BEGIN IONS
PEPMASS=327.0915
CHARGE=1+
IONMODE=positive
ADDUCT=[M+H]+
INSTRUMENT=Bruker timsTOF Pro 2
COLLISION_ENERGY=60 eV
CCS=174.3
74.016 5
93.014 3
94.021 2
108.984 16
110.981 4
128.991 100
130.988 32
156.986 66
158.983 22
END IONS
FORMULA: C15H16ClFN2O3
SMILES: O=C1OCCC1N1CCN(C(=O)c2ccc(F)cc2Cl)CC1
NAME: 3-[4-(2-chloro-4-fluorobenzoyl)piperazin-1-yl]oxolan-2-one
